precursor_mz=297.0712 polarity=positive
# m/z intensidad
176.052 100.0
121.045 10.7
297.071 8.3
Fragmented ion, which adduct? [M+H]+
Which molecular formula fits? C13H13FN2O3S
Peak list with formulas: 176.052 C10H7FNO+
Report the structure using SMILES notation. c1(-c2cccc(F)c2)cnc(CN2CCCS2(=O)=O)o1
Instrument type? Bruker timsTOF Pro 2
Energy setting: 20 eV
CCS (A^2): 165.4
